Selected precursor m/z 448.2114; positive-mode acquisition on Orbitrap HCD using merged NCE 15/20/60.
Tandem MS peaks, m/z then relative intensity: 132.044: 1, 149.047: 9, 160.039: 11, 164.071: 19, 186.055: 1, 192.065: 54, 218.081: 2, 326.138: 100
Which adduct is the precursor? [M+H]+
Molecular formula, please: C27H29NO5
SMILES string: CCOc1ccc(C2C(C(=O)OC)=C(C)NC3=C2C(=O)CC(c2ccc(OC)cc2)C3)cc1
